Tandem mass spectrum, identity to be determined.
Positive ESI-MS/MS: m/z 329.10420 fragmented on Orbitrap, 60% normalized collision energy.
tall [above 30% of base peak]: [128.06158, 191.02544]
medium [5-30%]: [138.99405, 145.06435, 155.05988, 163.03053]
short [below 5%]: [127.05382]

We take [M+H]+, so the intact neutral weighs 329.10420 - 1.0073 = 328.0969 Da.
37 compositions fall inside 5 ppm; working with C18H17ClN2O2 (-2.8 ppm; RDBE 11).
With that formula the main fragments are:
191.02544 C11H8ClO+, loss of C7H10N2O
163.03053 C10H8Cl+, loss of C8H10N2O2
145.06435 C10H9O+, loss of C8H9ClN2O
128.06158 C10H8+, loss of C8H10ClN2O2
The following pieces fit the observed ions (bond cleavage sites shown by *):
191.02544 *Cc1ccc(-c2ccc(Cl)cc2)o1
145.06435 *c1ccc(-c2ccc(*)o2)cc1
Best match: Clc1ccc(-c2ccc(CNCCOc3ccccn3)o2)cc1 [C18H17ClN2O2]
